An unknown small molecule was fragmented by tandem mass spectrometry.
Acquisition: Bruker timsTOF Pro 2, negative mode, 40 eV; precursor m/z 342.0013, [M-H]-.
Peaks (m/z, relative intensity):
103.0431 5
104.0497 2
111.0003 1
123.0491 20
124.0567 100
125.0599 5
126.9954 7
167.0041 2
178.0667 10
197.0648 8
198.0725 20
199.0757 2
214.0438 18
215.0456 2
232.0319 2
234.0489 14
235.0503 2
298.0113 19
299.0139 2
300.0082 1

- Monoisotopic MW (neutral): 343.0081
- What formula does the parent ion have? C14H10ClFNO4S-
- Note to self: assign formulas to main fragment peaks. 298.0113 C13H10ClFNO2S-, 124.0567 C7H7FN-, 123.0491 C7H6FN-
- What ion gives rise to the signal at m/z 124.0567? C7H7FN-
- Loss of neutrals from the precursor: CO2 (carbon dioxide) to 298.0113
- Formula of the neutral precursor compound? C14H11ClFNO4S
- Total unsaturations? 9
- Substructures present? carboxylic acid; aniline nitrogen; sulfonamide; benzene ring; aryl fluoride; aryl chloride
- Structure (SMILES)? Cc1ccc(NS(=O)(=O)c2ccc(C(=O)O)cc2Cl)c(F)c1
- Common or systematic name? 3-chloro-4-[(2-fluoro-4-methylphenyl)sulfamoyl]benzoic acid
